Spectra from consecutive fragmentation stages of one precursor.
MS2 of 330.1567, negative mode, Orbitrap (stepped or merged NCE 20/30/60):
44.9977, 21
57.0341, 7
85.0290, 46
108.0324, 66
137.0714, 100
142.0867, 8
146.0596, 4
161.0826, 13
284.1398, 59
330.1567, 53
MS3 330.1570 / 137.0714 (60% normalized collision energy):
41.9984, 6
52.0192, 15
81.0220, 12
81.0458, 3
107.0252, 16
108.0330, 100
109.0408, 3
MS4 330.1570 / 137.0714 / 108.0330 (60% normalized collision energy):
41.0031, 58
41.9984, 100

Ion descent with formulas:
C16H20N5O3-, minus C9H11N3O2 gives C7H9N2O-, minus C2H5 gives C5H4N2O-
{"adduct": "[M-H]-", "formula": "C16H21N5O3", "name": "N-{1,3-dimethyl-1H-pyrazolo[3,4-b]pyridin-5-yl}-2,6-dioxa-9-azaspiro[4.5]decane-9-carboxamide", "smiles": "Cc1nn(C)c2ncc(NC(=O)N3CCOC4(CCOC4)C3)cc12"}
